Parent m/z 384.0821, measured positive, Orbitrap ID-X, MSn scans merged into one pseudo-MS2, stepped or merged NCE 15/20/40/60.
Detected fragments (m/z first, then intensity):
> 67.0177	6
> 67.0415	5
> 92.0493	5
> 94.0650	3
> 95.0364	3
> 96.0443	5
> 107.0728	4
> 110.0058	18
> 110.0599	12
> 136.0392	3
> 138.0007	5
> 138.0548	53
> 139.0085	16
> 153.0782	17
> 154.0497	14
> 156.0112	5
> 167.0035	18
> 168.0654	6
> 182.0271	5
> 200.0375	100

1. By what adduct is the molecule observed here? [M+H]+
2. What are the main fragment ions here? 200.0375 C8H10NO3S+, 167.0035 C7H5NO2S+, 153.0782 C8H11NO2+, 139.0085 C6H5NOS+, 138.0548 C7H8NO2+, 138.0007 C6H4NOS+, 110.0599 C6H8NO+, 92.0493 C6H6N+
3. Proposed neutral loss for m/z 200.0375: C8H6F2N2O
4. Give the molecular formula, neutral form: C16H15F2N3O4S
5. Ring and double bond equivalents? 10
6. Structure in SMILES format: COc1ccnc(C[S+]([O-])c2nc3ccc(OC(F)F)cc3[nH]2)c1OC
7. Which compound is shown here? pantoprazole
